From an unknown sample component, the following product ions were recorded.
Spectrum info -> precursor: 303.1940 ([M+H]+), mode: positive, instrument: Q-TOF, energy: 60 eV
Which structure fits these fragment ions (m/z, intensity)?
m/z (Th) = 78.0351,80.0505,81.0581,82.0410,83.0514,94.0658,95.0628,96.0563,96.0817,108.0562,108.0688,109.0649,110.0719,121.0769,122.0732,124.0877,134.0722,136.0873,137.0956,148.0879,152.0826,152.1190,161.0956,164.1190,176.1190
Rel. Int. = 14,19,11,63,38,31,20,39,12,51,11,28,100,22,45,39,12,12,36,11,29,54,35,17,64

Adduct [M+H]+ -> M = 303.1940 - 1.0073 = 302.1867 Da
Neutral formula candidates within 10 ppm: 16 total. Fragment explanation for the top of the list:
C12H23FN6O2 +0.2 ppm, 85%
C13H27N4O2P -1.5 ppm, 85%
C15H22N6O +4.0 ppm, 91%
C12H26N6OS -7.1 ppm, 76%
Final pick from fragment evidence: C15H22N6O, at +4.0 ppm, RDBE 8.
Formulas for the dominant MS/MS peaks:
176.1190 C10H14N3+, loss of C5H9N3O
152.1190 C8H14N3+, loss of C7H9N3O
124.0877 C6H10N3+, loss of C9H13N3O
122.0732 C6H8N3+, loss of C9H15N3O
110.0719 C5H8N3+, loss of C10H15N3O
108.0562 C5H6N3+, loss of C10H17N3O
96.0563 C4H6N3+, loss of C11H17N3O
83.0514 C5H7O+, loss of C10H16N6
82.0410 C3H4N3+, loss of C12H19N3O
Suggested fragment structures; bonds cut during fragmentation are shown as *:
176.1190 *C(*)CN(C)c1nc(C)cc(CC)n1
152.1190 *N(C)c1nc(C)cc(CC)n1
124.0877 *c1cc(C)nc(N(*)C)n1
122.0732 *c1cc(C)nc(N(*)C)n1
Candidate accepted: c1(CC)cc(C)nc(N(C)CC2OCCC2c2ncn[nH]2)n1, C15H22N6O.
Configuration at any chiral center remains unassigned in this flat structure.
